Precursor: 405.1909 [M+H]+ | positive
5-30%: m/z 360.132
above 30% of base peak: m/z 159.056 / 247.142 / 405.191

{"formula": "C21H23F3N4O", "fragments": "360.132 C19H17F3N3O+, 247.142 C12H18F3N2+, 159.056 C9H7N2O+", "smiles": "CN(C)CCN(Cc1ccc(C(F)(F)F)cc1)C(=O)Cc1cn2ccccc2n1", "instrument": "Bruker timsTOF Pro 2", "collision_energy": "20 eV", "ccs": "191.1"}
